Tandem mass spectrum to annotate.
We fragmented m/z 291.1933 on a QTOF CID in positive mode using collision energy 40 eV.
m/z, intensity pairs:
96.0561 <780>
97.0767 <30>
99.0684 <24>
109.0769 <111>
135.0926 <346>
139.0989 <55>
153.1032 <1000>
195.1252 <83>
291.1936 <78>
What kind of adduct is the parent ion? [M+H]+
What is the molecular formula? C14H22N6O
Elucidated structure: Cc1cc(C)n(CC2CN(Cc3cnn(C)n3)CCO2)n1
